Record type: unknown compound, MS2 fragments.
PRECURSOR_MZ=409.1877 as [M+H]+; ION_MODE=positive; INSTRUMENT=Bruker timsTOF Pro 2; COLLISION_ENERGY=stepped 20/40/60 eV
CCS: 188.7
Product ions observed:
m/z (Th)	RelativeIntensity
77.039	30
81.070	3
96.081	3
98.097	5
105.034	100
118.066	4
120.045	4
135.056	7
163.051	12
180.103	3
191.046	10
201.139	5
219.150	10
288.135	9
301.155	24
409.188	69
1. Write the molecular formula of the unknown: C22H24N4O4
2. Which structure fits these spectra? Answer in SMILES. O=C(NCC1CCCN(C(=O)CCc2nc(-c3ccoc3)no2)C1)c1ccccc1
